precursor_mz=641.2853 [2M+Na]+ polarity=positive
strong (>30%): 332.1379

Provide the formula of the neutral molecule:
C18H19N3O2
Note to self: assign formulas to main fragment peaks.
332.1379 C18H19N3NaO2+
Which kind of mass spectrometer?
Bruker timsTOF Pro 2
CE:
40 eV
Collision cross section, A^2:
259.1
